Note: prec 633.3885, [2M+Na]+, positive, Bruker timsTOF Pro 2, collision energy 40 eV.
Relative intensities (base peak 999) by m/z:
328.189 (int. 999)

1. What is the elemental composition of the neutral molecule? C18H27NO3
2. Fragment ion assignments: 328.189 C18H27NNaO3+
